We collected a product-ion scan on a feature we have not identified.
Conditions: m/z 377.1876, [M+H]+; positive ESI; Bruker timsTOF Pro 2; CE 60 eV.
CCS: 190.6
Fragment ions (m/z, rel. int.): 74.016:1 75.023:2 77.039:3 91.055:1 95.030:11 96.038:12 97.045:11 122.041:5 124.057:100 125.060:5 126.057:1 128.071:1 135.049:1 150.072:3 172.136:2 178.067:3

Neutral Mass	376.1798
Precursor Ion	C20H26FN2O4+
Fragments	124.057 C7H7FN+; 97.045 C6H6F+; 96.038 C6H5F+
Diagnostic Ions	77.039 = phenyl
Formula	C20H25FN2O4
Rdbe	9
Groups	amide, lactam, benzene ring, aryl fluoride
Smiles	O=C(C1CC(=O)N(c2ccc(F)cc2)C1)N1CCOCC2(CCOCC2)C1
Name	4-{3,8-dioxa-11-azaspiro[5.6]dodecane-11-carbonyl}-1-(4-fluorophenyl)pyrrolidin-2-one
